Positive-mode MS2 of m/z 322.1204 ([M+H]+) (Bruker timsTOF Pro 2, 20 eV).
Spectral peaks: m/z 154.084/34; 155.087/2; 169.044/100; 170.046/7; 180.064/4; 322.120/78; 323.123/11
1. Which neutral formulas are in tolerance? C13H18F3N3OS (+2.7 ppm), C13H13F2N7O (-5.7 ppm), C9H21ClFN3O6 (+8.8 ppm); 51 CHNOPSFCl formulas within 10 ppm
2. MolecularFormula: C13H18F3N3OS
3. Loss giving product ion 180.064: C6H10N2S
4. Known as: N-[5-(propan-2-yl)-1,3-thiazol-2-yl]-4-(trifluoromethyl)piperidine-1-carboxamide
5. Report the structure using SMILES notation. CC(C)c1cnc(NC(=O)N2CCC(C(F)(F)F)CC2)s1
